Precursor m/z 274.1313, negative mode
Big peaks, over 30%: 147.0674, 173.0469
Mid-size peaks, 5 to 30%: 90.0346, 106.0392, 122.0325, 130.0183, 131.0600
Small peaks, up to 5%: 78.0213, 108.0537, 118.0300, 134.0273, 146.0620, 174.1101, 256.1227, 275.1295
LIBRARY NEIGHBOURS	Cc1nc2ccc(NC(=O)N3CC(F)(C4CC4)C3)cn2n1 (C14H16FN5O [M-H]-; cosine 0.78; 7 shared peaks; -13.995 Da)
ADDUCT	[M-H]-
FORMULA	C13H17N5O2
FRAGMENTS	256.1227 C13H14N5O-; 173.0469 C8H5N4O-; 147.0674 C7H7N4-; 90.0346 C6H4N-
NEUTRAL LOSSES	H2O (water) to 256.1227
SMILES	Cc1nc2ccc(NC(=O)N3CCCC(O)C3)cn2n1
NAME	(3S)-3-hydroxy-N-{2-methyl-[1,2,4]triazolo[1,5-a]pyridin-6-yl}piperidine-1-carboxamide
INSTRUMENT	Bruker timsTOF Pro 2
COLLISION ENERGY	40 eV
CCS	177.0
